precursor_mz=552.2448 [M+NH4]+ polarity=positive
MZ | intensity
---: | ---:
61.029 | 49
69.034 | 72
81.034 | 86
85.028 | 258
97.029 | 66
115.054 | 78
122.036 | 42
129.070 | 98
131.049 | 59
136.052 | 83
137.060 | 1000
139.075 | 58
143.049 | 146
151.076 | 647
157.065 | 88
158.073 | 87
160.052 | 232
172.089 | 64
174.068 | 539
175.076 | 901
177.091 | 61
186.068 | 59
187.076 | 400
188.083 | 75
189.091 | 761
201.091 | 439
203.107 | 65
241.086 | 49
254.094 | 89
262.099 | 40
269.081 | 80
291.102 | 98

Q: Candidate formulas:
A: C22H36F5N2O3PS (+1.0 ppm), C18H34ClF3N8O3S (-1.0 ppm), C27H34O11 (+1.6 ppm); 219 CHNOPSFCl formulas within 5 ppm
Q: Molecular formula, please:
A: C27H34O11
Q: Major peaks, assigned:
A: 189.091 C12H13O2+; 175.076 C11H11O2+; 174.068 C11H10O2+; 151.076 C9H11O2+; 137.060 C8H9O2+
Q: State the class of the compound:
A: Lignans, neolignans and related compounds / Lignan glycosides
Q: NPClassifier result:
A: Shikimates and Phenylpropanoids; Lignans; Furofuranoid lignans
Q: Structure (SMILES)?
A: COc1ccc(C2OCC3C(c4ccc(OC5OC(CO)C(O)C(O)C5O)c(OC)c4)OCC23)cc1OC
Q: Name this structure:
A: Phillyrin
Q: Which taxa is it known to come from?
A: Forsythia suspensa, Phillyrea latifolia and 9 more
Q: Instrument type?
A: Orbitrap ID-X
Q: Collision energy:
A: 60% (normalized)
